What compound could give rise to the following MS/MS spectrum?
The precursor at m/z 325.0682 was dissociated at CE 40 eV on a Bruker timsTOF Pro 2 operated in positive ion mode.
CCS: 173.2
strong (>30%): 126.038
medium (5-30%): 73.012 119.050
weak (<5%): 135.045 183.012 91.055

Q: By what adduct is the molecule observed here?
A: [M+H]+
Q: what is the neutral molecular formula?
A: C14H16N2O3S2
Q: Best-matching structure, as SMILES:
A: Cc1cnc(C(C)NS(=O)(=O)c2ccc3c(c2)CCO3)s1
